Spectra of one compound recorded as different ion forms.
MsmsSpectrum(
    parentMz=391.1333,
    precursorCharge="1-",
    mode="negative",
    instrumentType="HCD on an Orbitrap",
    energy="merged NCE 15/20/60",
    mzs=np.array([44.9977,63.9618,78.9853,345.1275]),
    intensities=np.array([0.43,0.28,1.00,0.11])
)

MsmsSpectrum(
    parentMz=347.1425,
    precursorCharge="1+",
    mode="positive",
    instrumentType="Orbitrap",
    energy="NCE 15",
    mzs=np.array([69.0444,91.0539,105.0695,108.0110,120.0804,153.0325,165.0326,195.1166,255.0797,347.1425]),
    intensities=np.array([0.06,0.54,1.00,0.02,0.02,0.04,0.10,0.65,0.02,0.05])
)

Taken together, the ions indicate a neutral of 346.1351 from 391.1333 as [M+HCOO]-, 346.1352 from 347.1425 as [M+H]+.
FORMULA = C18H22N2O3S
FRAGMENTS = from the [M+HCOO]- precursor, 345.1275 C18H21N2O3S-; 78.9853 CH3O2S-; 63.9618 O2S-
SMILES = Cc1ccc(CNC(=O)CN(Cc2ccccc2)S(C)(=O)=O)cc1
